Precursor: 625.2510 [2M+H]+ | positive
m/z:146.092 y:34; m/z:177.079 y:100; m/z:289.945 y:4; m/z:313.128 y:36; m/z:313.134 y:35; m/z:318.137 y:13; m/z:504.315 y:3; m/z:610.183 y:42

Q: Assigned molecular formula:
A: C16H16N4O3
Q: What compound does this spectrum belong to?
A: 2-{5-methyl-7-oxo-4H,7H-[1,2,4]triazolo[1,5-a]pyrimidin-6-yl}ethyl 2-methylbenzoate
Q: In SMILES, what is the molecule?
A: Cc1ccccc1C(=O)OCCc1c(C)[nH]c2ncnn2c1=O
Q: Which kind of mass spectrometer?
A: Bruker timsTOF Pro 2
Q: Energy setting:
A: 20/40 eV combined
Q: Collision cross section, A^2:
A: 288.3
